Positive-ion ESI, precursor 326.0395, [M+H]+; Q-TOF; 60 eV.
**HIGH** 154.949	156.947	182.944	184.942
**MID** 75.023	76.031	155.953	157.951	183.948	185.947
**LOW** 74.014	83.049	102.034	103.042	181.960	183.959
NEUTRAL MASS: 325.0314
PRECURSOR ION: C14H17BrNO3+
FRAGMENTS: 182.944 C7H4BrO+; 154.949 C6H4Br+; 76.031 C6H4+; 75.023 C6H3+
FORMULA: C14H16BrNO3
RDBE: 7
GROUPS: amide; benzene ring; morpholine; aryl bromide
SMILES: O=C(c1ccccc1Br)N1CCOCC12CCOC2
